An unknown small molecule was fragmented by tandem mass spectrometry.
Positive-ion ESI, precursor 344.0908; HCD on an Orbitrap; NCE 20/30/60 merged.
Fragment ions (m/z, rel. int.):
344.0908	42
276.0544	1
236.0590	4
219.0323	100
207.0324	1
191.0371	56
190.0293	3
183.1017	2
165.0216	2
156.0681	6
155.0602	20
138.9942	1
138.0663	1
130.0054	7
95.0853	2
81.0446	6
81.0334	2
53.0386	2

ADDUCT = [M+H]+
NEUTRAL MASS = 343.0836
PRECURSOR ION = C16H15ClN5O2+
FRAGMENTS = 219.0323 C11H8ClN2O+, 191.0371 C10H8ClN2+, 155.0602 C10H7N2+
FORMULA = C16H14ClN5O2
RDBE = 12
GROUPS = amide; pyridine; pyrazole; pyrimidine; aryl chloride
SMILES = O=C(Cn1cccn1)N1CCc2nc3ccc(Cl)cn3c(=O)c2C1
